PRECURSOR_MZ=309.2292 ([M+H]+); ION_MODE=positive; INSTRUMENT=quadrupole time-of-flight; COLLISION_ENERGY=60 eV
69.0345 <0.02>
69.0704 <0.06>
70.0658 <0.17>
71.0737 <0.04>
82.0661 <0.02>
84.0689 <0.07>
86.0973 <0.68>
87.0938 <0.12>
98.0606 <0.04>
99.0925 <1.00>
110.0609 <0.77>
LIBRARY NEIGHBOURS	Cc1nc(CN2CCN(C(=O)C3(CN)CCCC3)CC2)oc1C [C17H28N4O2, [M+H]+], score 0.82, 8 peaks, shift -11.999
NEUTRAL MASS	308.2212
FORMULA	C16H28N4O2
FRAGMENTS	110.0609 C6H8NO+; 99.0925 C5H11N2+; 86.0973 C5H12N+; 84.0689 C4H8N2+; 70.0658 C4H8N+
RDBE	5
SMILES	Cc1nc(CN2CCN(C(=O)C(N)C(C)(C)C)CC2)oc1C
